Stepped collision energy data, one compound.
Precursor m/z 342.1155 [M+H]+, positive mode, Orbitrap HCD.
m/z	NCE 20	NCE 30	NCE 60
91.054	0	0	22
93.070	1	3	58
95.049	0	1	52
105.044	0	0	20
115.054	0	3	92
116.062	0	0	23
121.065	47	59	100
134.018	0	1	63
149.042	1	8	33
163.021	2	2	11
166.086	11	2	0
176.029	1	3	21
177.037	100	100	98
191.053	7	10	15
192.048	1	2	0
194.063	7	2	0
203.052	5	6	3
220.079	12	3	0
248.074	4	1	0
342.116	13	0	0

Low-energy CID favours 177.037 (C10H9OS+), whereas high-energy CID favours 121.065 (C8H9O+).
{"formula": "C19H19NO3S", "smiles": "CC(Oc1ccccc1)C(=O)NCCc1ccc(-c2ccoc2)s1"}
